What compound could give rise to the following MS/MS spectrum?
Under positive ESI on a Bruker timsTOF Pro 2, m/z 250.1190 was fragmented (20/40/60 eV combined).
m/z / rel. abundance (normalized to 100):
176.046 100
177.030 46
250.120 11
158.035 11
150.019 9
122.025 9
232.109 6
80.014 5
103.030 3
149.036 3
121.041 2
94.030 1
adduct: [M+H]+
neutral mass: 249.1113
neutral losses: H2O (water) to 232.109
formula: C12H15N3O3
smiles: Cc1oc2nc[nH]c(=O)c2c1C(=O)NCC(C)C
